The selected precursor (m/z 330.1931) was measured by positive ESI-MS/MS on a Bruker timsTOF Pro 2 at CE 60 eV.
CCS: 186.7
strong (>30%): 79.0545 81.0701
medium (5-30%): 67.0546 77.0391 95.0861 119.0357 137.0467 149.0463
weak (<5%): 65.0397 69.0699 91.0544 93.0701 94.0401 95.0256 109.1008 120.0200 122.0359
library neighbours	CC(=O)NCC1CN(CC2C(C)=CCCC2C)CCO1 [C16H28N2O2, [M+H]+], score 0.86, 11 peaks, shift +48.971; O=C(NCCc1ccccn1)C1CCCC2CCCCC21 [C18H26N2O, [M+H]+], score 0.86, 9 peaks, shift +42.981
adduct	[M+H]+
neutral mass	329.1852
candidate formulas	C9H25ClFN9O (+1.1 ppm), C17H23N5O2 (+2.0 ppm), C12H23F4N5O (+5.9 ppm), C14H29F2NO3S (+6.7 ppm), C10H28FN7S2 (+8.1 ppm); 26 CHNOPSFCl formulas within 10 ppm
formula	C17H23N5O2
groups	amide, pyrazole, pyrimidine
smiles	CC1(C)C2CCC1(C)C(NC(=O)Cn1[nH]cc3c(=O)ncnc1-3)C2
